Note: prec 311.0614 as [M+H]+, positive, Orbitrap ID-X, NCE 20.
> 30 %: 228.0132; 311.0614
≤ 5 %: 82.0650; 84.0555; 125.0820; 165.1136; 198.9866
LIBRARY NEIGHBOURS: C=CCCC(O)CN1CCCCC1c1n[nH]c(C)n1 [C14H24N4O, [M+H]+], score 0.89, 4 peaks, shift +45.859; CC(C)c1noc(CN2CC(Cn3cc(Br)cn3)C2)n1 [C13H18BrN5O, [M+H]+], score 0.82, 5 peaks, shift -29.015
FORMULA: C11H15BrN6
FRAGMENTS: 228.0132 C8H11BrN3+
SMILES: Cn1ncnc1CN1CC(Cn2cc(Br)cn2)C1
NAME: 5-({3-[(4-bromo-1H-pyrazol-1-yl)methyl]azetidin-1-yl}methyl)-1-methyl-1H-1,2,4-triazole
